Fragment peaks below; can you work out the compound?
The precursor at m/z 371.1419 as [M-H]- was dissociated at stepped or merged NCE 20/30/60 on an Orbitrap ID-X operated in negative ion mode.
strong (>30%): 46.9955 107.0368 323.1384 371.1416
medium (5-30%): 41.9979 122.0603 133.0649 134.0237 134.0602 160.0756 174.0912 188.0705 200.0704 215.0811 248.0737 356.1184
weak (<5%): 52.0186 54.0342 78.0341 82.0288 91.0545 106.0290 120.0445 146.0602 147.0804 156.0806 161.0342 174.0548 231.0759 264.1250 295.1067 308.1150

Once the [M-H]- adduct is accounted for, M = 371.1419 + 1.0073 = 372.1492 Da.
Even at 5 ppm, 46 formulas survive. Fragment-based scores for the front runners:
C13H21FN8O2S -0.1 ppm, 98%
C20H21FN2O4 +1.7 ppm, 81%
C16H20N8OS +3.0 ppm, 86%
C10H22F2N8O3S -3.2 ppm, 88%
C20H24N2O3S -4.3 ppm, 100%
C20H24N2O3S accounts for the largest share of fragment intensity and is selected (-4.3 ppm, RDBE 10).
Peak-by-peak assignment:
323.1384 C19H19N2O3-, loss of methanethiol (CH4S)
248.0737 C13H14NO2S-, loss of C7H9NO
200.0704 C12H10NO2-, loss of C8H13NOS
174.0912 C11H12NO-, loss of C9H11NO2S
160.0756 C10H10NO-, loss of C10H13NO2S
134.0237 C7H4NO2-, loss of C13H19NOS
122.0603 C7H8NO-, loss of C13H15NO2S
107.0368 C6H5NO-, loss of C14H18NO2S
46.9955 CH3S-, loss of C19H20N2O3
Fragment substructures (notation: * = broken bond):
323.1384 *CCC(NC(=O)c1ccc(C)cc1)C(=O)Nc1ccc(OC)cc1
248.0737 *C(=O)C(CCSC)NC(=O)c1ccc(C)cc1
200.0704 *CCC(NC(=O)c1ccc(C)cc1)C(*)=O
174.0912 *CCC(*)NC(=O)c1ccc(C)cc1
Formula C20H24N2O3S - structure COc1ccc(NC(=O)C(CCSC)NC(=O)c2ccc(C)cc2)cc1.
Similar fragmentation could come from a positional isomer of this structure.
